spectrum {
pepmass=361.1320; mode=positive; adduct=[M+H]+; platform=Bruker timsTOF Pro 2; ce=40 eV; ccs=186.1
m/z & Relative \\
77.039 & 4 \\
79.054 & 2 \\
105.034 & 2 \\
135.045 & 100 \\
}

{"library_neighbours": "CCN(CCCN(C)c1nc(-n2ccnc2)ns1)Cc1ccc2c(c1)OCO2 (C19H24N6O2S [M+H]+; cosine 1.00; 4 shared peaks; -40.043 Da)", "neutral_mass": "360.1241", "formula": "C19H21ClN2O3", "fragments": "135.045 C8H7O2+; 77.039 C6H5+", "diagnostic_ions": "135.045 = methylenedioxybenzyl or methoxybenzoyl, 77.039 = phenyl", "smiles": "CCN(CC(=O)NCc1ccc(Cl)cc1)Cc1ccc2c(c1)OCO2"}
